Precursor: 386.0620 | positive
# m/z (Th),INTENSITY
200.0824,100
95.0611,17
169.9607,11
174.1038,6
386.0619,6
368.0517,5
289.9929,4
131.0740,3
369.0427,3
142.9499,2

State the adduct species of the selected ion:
[M+H]+
What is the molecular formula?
C17H16BrN5O
Molecule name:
N-(5-bromo-6-methylpyridin-2-yl)-6-(3,5-dimethyl-1H-pyrazol-1-yl)pyridine-3-carboxamide
Propose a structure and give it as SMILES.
Cc1cc(C)n(-c2ccc(C(=O)Nc3ccc(Br)c(C)n3)cn2)n1
MS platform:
Bruker timsTOF Pro 2
CE:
40 eV
Collision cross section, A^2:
190.0
